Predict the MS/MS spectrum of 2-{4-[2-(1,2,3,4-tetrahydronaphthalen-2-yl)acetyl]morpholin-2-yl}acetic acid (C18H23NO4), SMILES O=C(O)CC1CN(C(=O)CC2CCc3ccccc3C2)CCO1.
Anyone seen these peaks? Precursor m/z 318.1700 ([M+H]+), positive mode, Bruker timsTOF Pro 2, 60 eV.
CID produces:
|Mass|I(rel)|assignment|
|---:|---:|---:|
|86.061|8|C4H8NO+|
|91.055|11|C7H7+|
|115.055|5|C9H7+|
|117.070|6|C9H9+|
|127.055|16|C10H7+|
|128.062|49|C10H8+|
|129.070|100|C10H9+|
|131.086|3|C10H11+|
CCS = 173.5
